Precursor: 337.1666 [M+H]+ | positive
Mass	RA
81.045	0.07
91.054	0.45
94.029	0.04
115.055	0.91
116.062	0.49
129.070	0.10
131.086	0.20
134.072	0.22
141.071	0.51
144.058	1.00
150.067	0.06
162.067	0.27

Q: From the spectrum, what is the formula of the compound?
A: C19H20N4O2
Q: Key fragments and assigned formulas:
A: 144.058 C8H6N3+, 141.071 C11H9+, 116.062 C9H8+, 115.055 C9H7+, 91.054 C7H7+
Q: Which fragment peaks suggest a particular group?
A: 91.054 = benzyl/tropylium
Q: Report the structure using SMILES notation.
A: Cc1ccccc1C1CC1C(=O)NCCc1nnc(-c2ccco2)[nH]1
Q: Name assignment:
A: N-{2-[5-(furan-2-yl)-4H-1,2,4-triazol-3-yl]ethyl}-2-(2-methylphenyl)cyclopropane-1-carboxamide
Q: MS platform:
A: Bruker timsTOF Pro 2
Q: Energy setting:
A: 60 eV
Q: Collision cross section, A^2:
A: 184.5
